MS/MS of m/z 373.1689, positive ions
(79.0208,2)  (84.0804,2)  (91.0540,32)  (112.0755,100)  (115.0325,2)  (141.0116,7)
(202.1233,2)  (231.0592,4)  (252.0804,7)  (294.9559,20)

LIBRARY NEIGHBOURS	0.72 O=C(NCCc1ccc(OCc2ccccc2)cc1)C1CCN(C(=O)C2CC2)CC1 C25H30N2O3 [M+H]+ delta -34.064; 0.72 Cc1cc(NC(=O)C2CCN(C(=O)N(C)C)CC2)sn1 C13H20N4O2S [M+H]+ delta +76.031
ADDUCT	[M+H]+
CANDIDATE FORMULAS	C19H24N4O2S (-1.0 ppm), C27H20N2 (-2.8 ppm), C21H25ClN2O2 (+3.1 ppm); 40 CHNOPSFCl formulas within 5 ppm
FORMULA	C19H24N4O2S
INSTRUMENT	Orbitrap ID-X
COLLISION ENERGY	NCE 30%
